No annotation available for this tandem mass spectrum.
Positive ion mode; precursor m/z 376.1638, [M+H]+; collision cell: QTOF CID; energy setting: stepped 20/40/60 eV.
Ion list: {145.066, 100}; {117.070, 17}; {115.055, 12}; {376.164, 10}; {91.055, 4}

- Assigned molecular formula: C20H20F3N3O
- What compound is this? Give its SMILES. FC(F)(F)c1ccc(N2CCN(C(=O)c3ccc4c(c3)CCC4)CC2)nc1
- Compound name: 1-(2,3-dihydro-1H-indene-5-carbonyl)-4-[5-(trifluoromethyl)pyridin-2-yl]piperazine
